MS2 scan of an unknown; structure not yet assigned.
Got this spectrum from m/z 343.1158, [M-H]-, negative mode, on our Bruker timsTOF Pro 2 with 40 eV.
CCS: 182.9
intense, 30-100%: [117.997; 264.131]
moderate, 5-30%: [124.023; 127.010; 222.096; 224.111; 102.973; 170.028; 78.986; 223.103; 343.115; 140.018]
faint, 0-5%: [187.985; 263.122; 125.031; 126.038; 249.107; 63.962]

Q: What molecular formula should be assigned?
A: C15H24N2O3S2
Q: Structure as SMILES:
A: Cc1nc(CS(C)(=O)=O)sc1CC(=O)NCC1CCCCC1
